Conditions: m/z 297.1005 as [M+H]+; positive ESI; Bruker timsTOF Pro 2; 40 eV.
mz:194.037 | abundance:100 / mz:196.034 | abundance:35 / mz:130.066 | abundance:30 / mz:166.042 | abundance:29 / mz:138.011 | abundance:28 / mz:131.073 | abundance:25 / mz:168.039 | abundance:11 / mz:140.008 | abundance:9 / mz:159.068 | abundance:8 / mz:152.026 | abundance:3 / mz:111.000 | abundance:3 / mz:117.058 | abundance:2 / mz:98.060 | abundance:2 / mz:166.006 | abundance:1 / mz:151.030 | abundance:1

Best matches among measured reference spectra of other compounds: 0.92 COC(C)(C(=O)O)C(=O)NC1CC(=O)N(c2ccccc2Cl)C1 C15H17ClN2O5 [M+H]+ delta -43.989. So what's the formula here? C14H17ClN2O3. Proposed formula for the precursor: C14H18ClN2O3+. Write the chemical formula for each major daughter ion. 194.037 C10H9ClNO+, 166.042 C9H9ClN+, 152.026 C8H7ClN+, 138.011 C7H5ClN+, 131.073 C9H9N+, 130.066 C9H8N+. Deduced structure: CC(C)(O)C(=O)NC1CC(=O)N(c2ccccc2Cl)C1.
